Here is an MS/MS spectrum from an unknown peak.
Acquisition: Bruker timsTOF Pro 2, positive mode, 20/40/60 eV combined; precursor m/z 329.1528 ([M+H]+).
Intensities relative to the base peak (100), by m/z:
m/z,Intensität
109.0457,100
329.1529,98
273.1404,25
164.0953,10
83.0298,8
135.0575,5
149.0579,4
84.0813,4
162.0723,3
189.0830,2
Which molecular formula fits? C16H17FN6O. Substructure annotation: aniline nitrogen; benzene ring; aryl fluoride. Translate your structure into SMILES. Fc1cccc(CN(CC2CCCO2)c2ccc3nnnn3n2)c1.
